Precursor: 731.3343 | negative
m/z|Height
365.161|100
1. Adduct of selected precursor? [2M-H]-
2. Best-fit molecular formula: C20H22N4O3
3. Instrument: Bruker timsTOF Pro 2
4. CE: 20 eV
5. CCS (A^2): 270.6
